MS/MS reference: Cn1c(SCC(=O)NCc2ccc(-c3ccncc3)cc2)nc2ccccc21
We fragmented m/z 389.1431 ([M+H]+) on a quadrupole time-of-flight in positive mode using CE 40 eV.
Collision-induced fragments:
m/z 145.0790   43, 163.0297   50, 164.0397   54, 167.0705   38, 168.0826   546, 177.0495   584, 184.0961   48, 196.0668   75, 205.0440   1000, 207.0325   122, 257.0746   46.
